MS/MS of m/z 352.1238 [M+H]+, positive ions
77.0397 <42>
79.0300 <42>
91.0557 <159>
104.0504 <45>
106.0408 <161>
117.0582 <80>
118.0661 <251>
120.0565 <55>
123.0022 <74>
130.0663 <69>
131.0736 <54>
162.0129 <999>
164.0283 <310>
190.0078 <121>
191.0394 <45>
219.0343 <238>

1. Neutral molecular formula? C18H17N5OS
2. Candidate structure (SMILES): O=C(c1cnc(-c2ncccn2)s1)N1CCC(Nc2ccccc2)C1
3. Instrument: Bruker timsTOF Pro 2
4. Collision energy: 60 eV
